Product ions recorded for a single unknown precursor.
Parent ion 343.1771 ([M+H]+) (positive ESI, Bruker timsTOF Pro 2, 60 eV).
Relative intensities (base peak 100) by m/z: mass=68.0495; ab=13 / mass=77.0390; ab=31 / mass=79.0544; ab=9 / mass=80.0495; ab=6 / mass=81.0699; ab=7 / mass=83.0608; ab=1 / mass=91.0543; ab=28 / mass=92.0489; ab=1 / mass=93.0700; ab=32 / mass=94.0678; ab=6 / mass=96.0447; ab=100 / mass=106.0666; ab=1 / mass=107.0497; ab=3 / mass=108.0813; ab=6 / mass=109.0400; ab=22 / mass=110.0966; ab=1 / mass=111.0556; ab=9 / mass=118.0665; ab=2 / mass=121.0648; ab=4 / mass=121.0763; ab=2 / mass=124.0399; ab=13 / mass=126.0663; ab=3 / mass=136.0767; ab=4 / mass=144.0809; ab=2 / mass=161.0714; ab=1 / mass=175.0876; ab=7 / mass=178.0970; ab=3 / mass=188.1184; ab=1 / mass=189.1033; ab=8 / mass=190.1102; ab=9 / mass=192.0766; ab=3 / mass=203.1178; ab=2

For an [M+H]+ ion, the uncharged species has mass 343.1771 - 1.0073 = 342.1698 Da.
48 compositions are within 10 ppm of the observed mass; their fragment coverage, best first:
C15H23FN4O4 -1.5 ppm, 98%
C12H23N8O2P +4.9 ppm, 98%
C11H19FN10O2 +6.4 ppm, 98%
C18H22N4O3 +1.8 ppm, 97%
Equal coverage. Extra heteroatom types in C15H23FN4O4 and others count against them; C18H22N4O3 stands (+1.8 ppm, RDBE 10).
Main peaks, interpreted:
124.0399 C6H6NO2+, loss of C12H17N3O
111.0556 C5H7N2O+, loss of C13H16N2O2
109.0400 C5H5N2O+, loss of C13H18N2O2
96.0447 C5H6NO+, loss of C13H17N3O2
93.0700 C7H9+, loss of C11H14N4O3
91.0543 C7H7+, loss of C11H16N4O3
68.0495 C4H6N+, loss of C14H17N3O3
Cleaved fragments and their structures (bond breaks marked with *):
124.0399 *C(=O)c1oc(C)nc1C
111.0556 *c1nnc(C2CC2)o1
109.0400 *c1nnc(C2CC2)o1
96.0447 *c1oc(C)nc1C
Match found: C18H22N4O3 / Cc1nc(C)c(C(=O)N2CC3CCCC3(c3nnc(C4CC4)o3)C2)o1
